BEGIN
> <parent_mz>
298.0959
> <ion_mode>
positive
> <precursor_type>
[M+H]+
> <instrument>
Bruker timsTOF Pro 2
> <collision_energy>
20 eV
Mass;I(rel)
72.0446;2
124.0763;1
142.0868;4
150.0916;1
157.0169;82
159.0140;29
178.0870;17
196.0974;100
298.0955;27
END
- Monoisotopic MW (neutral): 297.0880
- Which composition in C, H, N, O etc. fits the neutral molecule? C13H16ClN3O3
- Give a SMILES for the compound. O=C(O)C1CC2CCC1N2C(=O)CCn1cc(Cl)cn1
